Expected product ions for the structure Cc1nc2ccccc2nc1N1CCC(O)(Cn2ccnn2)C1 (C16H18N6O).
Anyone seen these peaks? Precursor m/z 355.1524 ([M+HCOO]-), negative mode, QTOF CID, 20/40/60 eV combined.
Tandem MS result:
  mass_to_charge: 68.026 | RelativeIntensity: 14
  mass_to_charge: 169.066 | RelativeIntensity: 10
  mass_to_charge: 184.088 | RelativeIntensity: 20
  mass_to_charge: 198.066 | RelativeIntensity: 7
  mass_to_charge: 211.078 | RelativeIntensity: 5
  mass_to_charge: 226.099 | RelativeIntensity: 100
  mass_to_charge: 309.141 | RelativeIntensity: 2
  mass_to_charge: 309.149 | RelativeIntensity: 9
  mass_to_charge: 355.151 | RelativeIntensity: 16
